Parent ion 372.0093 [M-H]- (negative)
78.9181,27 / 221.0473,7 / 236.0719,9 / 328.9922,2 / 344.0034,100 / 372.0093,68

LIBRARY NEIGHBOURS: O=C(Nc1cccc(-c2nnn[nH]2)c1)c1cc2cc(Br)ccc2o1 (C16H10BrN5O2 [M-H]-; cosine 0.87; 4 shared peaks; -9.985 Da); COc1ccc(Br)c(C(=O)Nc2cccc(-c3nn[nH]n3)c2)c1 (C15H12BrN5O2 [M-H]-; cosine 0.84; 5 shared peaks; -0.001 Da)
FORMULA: C15H12BrN5O2
FRAGMENTS: 78.9181 Br-
SMILES: COc1ccc(C(=O)Nc2cccc(-c3nnn[nH]3)c2)c(Br)c1
NAME: 2-bromo-4-methoxy-N-[3-(1H-1,2,3,4-tetrazol-5-yl)phenyl]benzamide
INSTRUMENT: Bruker timsTOF Pro 2
COLLISION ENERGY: 20 eV
CCS: 197.4
